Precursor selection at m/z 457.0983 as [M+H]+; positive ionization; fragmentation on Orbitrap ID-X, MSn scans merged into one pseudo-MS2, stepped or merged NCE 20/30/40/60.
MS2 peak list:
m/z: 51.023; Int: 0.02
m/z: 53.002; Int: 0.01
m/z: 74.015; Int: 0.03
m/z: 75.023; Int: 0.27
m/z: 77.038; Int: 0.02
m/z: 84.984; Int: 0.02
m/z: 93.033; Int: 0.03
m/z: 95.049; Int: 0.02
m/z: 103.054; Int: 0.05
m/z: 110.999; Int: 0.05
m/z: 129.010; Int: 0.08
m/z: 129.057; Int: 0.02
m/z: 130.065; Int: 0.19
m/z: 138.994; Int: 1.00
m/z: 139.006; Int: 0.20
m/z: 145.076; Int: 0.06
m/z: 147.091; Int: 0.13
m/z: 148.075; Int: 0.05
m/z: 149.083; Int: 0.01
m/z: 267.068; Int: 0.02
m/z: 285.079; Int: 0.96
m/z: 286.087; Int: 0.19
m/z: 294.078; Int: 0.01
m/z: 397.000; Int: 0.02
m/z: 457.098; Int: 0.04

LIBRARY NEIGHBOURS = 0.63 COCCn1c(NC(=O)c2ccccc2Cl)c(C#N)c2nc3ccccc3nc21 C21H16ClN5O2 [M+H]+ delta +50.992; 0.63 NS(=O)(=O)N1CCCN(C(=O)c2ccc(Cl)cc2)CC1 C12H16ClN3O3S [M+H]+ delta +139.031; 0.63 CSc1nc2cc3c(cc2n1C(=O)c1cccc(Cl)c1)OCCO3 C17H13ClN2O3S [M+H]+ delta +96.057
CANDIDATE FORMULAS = C23H21ClN2O4S (-0.1 ppm), C17H26Cl2F4O3S (-1.2 ppm), C19H25ClF3O3PS (+1.7 ppm); 188 CHNOPSFCl formulas within 5 ppm
FORMULA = C23H21ClN2O4S
PRECURSOR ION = C23H22ClN2O4S+
FRAGMENTS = 285.079 C16H14ClN2O+; 138.994 C7H4ClO+; 75.023 C6H3+
SMILES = COc1ccc(S(=O)(=O)N2CCCc3cc(NC(=O)c4ccccc4Cl)ccc32)cc1
